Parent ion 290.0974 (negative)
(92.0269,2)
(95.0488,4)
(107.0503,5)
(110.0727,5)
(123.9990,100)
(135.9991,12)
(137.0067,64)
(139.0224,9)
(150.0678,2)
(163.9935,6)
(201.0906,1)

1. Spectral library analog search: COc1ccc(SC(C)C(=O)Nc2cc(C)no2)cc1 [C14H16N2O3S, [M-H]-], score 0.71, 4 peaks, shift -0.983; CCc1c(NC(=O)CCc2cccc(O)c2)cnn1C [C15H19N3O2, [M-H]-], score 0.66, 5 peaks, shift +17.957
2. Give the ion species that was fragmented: [M-H]-
3. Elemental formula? C14H17N3O2S
4. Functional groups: amide, methoxy, thioether, benzene ring, pyrazole
5. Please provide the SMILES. COc1ccc(SCC(=O)Nc2cc(C)nn2C)cc1
6. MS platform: Bruker timsTOF Pro 2
7. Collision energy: 40 eV
8. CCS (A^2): 172.8
